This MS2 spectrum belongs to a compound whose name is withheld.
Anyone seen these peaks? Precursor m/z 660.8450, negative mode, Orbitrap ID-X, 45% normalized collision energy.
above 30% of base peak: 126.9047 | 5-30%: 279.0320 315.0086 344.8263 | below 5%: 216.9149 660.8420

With [M-H]- as the ion type, we get M = 660.8450 + 1.0073 = 661.8523.
Allowing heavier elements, C22H14Cl2I2N2O2 fits at +0.1 ppm (RDBE 15).
Fragment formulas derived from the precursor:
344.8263 C6H3I2O-, loss of C16H10Cl2N2O
315.0086 C16H9Cl2N2O-, loss of C6H4I2O
279.0320 C16H8ClN2O-, loss of C6H5ClI2O
126.9047 I-, loss of C22H13Cl2IN2O2; iodide
Q: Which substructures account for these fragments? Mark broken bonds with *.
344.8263 *c1cc(I)cc(I)c1O
315.0086 *C(=O)Nc1cc(Cl)c(C(C#N)c2ccc(Cl)cc2)cc1C
Matched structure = Closantel, C22H14Cl2I2N2O2, Cc1cc(C(C#N)c2ccc(Cl)cc2)c(Cl)cc1NC(=O)c1cc(I)cc(I)c1O
